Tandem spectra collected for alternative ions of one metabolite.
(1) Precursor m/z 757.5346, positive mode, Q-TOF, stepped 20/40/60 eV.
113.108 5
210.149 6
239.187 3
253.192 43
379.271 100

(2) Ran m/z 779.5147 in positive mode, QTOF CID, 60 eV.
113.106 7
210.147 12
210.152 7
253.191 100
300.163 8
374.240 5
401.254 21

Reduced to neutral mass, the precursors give 378.2637 from 757.5346 as [2M+H]+; 378.2627 from 779.5147 as [2M+Na]+.
1. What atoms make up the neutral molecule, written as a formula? C20H34N4O3
2. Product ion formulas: from the [2M+H]+ precursor, 379.271 C20H35N4O3+; 253.192 C14H25N2O2+; 210.149 C12H20NO2+; 113.108 C6H13N2+
3. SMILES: CC(C)(C)c1nc(CN2CCCN(C(=O)C(O)C3CCCCC3)CC2)no1
